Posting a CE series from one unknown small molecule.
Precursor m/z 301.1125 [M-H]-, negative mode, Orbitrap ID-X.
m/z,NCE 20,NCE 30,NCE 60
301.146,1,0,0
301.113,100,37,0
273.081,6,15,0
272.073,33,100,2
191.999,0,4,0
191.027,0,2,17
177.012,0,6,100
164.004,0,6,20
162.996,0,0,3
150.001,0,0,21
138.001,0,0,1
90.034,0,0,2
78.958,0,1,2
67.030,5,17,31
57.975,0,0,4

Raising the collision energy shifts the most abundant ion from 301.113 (C15H17N4OS-) to 177.012 (C8H5N2OS-).
fragments: 273.081 C13H13N4OS-, 272.073 C13H12N4OS-, 191.027 C9H7N2OS-, 177.012 C8H5N2OS-, 164.004 C7H4N2OS-, 150.001 C7H4NOS-, 67.030 C3H3N2-
formula: C15H18N4OS
smiles: CCOc1cccc2sc(NCCCn3ccnc3)nc12
